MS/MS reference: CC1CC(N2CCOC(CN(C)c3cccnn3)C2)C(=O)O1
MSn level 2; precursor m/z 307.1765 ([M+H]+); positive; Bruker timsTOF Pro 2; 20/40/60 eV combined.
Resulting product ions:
(307.1773 100) = C15H23N4O3+
(148.0874 45) = C8H10N3+
(122.0716 14) = C6H8N3+
(166.0978 11) = C8H12N3O+
(100.0398 6) = C4H6NO2+
(194.1290 5) = C10H16N3O+
(134.0715 4) = C7H8N3+
(107.0608 4) = C6H7N2+
